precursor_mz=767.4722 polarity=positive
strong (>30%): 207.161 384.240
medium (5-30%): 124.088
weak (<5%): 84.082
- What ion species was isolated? [2M+H]+
- Formula: C21H29N5O2
- Major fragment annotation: 384.240 C21H30N5O2+, 207.161 C11H19N4+, 124.088 C6H10N3+
- Structurally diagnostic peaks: 84.082 = tetrahydropyridinium (piperidine type)
- SMILES: CCOc1cccc(CNC(=O)N2CCCCC2c2nnc3n2CCCC3)c1
- Compound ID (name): N-[(3-ethoxyphenyl)methyl]-2-{5H,6H,7H,8H-[1,2,4]triazolo[4,3-a]pyridin-3-yl}piperidine-1-carboxamide
- MS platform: Bruker timsTOF Pro 2
- Energy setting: 40 eV
- Collision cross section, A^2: 269.3
